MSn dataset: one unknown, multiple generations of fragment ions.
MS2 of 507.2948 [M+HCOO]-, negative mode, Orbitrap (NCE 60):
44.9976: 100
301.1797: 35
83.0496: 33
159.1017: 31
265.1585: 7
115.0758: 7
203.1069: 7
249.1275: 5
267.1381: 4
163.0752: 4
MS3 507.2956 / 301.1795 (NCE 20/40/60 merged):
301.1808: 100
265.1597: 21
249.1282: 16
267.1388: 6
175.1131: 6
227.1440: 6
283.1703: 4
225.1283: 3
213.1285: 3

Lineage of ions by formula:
C28H43O8-, minus C9H18O5 gives C19H25O3-
Q: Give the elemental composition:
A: C27H42O6
Q: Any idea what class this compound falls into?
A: Lipids and lipid-like molecules > Steroids and steroid derivatives
Q: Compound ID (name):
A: Podecdysone B
Q: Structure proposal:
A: CC(C)(O)CCC(O)C(C)(O)C1CC=C2C3=C(CCC21C)C1(C)CC(O)C(O)CC1C(=O)C3
